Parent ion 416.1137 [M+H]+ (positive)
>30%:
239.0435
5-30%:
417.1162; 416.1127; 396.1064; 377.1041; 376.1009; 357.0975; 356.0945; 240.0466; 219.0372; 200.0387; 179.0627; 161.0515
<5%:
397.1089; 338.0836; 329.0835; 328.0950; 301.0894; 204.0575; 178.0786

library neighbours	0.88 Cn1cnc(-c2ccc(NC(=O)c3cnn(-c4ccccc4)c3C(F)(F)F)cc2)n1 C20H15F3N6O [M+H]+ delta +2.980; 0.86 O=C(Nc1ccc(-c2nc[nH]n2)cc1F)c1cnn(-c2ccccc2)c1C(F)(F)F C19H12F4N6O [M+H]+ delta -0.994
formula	C20H13F4N5O
precursor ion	C20H14F4N5O+
fragments	376.1009 C20H12F2N5O+, 356.0945 C20H11FN5O+, 239.0435 C11H6F3N2O+
smiles	O=C(Nc1ccc(-n2cccn2)c(F)c1)c1cnn(-c2ccccc2)c1C(F)(F)F
instrument	Bruker timsTOF Pro 2
collision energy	40 eV
ccs	199.9
